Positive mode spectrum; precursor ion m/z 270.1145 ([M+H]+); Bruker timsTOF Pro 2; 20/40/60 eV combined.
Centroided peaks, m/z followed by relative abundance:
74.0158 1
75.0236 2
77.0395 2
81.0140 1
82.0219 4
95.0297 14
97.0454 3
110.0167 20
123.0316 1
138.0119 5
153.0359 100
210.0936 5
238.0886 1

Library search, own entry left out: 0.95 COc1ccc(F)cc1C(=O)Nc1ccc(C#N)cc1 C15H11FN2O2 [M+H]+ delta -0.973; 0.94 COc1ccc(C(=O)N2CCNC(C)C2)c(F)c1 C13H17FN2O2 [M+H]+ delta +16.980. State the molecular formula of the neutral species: C13H16FNO4. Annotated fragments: 210.0936 C11H13FNO2+, 153.0359 C8H6FO2+, 138.0119 C7H3FO2+, 110.0167 C6H3FO+, 97.0454 C6H6F+, 95.0297 C6H4F+, 82.0219 C5H3F+. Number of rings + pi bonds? 6. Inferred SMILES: COC(=O)C(C)(C)NC(=O)c1cc(F)ccc1OC. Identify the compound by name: methyl 2-[(5-fluoro-2-methoxyphenyl)formamido]-2-methylpropanoate.
